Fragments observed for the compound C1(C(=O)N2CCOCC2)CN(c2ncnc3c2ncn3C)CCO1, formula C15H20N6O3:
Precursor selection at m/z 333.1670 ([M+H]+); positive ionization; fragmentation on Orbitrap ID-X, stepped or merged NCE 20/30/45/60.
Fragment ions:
68.049 2 C4H6N+
85.064 2
102.091 9 C5H12NO+
149.082 4
150.077 4 C6H8N5+
151.061 5
162.077 20 C7H8N5+
174.077 5 C8H8N5+
176.093 10 C8H10N5+
190.109 20 C9H12N5+
200.093 8 C10H10N5+
218.104 79 C10H12N5O+
246.099 2 C11H12N5O2+
333.167 100 C15H21N6O3+
